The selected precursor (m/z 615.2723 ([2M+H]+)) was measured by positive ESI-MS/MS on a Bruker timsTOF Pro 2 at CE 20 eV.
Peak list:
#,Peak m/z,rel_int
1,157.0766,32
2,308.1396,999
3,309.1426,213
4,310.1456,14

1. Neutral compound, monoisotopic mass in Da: 307.1321
2. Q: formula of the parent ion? C36H35N6O4+
3. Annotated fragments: 308.1396 C18H18N3O2+, 157.0766 C10H9N2+
4. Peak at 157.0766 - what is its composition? C10H9N2+
5. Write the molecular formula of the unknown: C18H17N3O2
6. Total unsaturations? 12
7. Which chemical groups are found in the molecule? amide, phenol, benzene ring, pyrazole
8. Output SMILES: O=C(Cc1ccccc1O)NCc1ccc(-n2cccn2)cc1
